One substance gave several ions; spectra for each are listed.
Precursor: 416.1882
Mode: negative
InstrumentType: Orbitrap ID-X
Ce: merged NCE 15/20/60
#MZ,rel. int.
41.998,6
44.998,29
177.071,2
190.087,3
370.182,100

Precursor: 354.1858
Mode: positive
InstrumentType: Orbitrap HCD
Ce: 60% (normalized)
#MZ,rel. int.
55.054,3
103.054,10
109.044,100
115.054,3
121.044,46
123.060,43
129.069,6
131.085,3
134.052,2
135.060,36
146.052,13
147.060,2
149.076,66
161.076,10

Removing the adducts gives 371.1900 from 416.1882 as [M+HCOO]-, 371.1891 from 354.1858 as [M+H-H2O]+.
FORMULA: C22H26FNO3
FRAGMENTS: from the [M+H-H2O]+ precursor, 149.076 C10H10F+; 135.060 C9H8F+; 123.060 C8H8F+; 121.044 C8H6F+; 109.044 C7H6F+
SMILES: Cc1cc(C)cc(C(O)CNC(=O)C2(c3ccc(F)cc3)CCOCC2)c1
